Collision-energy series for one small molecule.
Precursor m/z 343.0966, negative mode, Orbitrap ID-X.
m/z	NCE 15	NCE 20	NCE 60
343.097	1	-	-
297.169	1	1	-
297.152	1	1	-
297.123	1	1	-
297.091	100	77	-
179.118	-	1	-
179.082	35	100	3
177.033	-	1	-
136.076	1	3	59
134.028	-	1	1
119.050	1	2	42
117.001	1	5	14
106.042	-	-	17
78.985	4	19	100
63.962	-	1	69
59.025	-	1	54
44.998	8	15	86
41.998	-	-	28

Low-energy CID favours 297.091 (C13H17N2O4S-), whereas high-energy CID favours 78.985 (CH3O2S-).
How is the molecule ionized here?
[M+HCOO]-
Neutral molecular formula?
C13H18N2O4S
Top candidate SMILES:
O=C(NCCc1ccc(O)cc1)NC1CCS(=O)(=O)C1
